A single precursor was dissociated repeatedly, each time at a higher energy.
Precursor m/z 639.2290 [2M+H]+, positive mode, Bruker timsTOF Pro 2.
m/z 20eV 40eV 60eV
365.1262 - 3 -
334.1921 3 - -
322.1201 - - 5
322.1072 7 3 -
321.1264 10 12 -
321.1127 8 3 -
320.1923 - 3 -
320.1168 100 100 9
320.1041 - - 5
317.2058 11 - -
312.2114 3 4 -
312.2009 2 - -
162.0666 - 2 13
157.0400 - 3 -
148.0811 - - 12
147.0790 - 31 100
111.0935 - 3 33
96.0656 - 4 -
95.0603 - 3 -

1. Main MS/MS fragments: 111.0935 C6H11N2+
2. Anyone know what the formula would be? C14H17N5O2S
3. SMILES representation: c1c(NS(=O)(=O)c2cn(CC)c(C)n2)ccc2[nH]c(C)nc12
